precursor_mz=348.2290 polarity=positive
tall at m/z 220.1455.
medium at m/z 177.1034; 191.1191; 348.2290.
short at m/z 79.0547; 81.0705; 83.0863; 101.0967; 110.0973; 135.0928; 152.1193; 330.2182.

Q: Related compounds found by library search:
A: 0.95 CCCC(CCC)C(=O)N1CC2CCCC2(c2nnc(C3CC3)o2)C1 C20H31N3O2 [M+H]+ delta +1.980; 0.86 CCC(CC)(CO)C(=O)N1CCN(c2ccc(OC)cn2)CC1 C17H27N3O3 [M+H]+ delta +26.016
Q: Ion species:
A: [M+H]+
Q: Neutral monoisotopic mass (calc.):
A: 347.2209
Q: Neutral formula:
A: C19H29N3O3
Q: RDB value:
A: 7
Q: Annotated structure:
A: CCC(CC)(CO)C(=O)N1CC2CCCC2(c2nnc(C3CC3)o2)C1
Q: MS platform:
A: Bruker timsTOF Pro 2
Q: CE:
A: stepped 20/40/60 eV
Q: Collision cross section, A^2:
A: 186.3
